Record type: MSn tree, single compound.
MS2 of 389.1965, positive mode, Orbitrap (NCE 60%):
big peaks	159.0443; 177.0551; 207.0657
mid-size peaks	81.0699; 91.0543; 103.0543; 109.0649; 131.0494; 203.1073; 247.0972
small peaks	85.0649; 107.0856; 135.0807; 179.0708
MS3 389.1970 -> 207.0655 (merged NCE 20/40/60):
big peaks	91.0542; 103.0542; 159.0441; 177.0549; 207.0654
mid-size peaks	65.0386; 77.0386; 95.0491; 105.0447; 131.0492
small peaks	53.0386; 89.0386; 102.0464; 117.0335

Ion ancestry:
C22H29O6+ -(C11H18O2)-> C11H11O4+
{"adduct": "[M+H]+", "formula": "C22H28O6", "smiles": "COc1c(C)c2c(c(O)c1CC=C(C)CCC=C(C)CCC(=O)O)C(=O)OC2", "name": "Mycophenolic acid IV"}
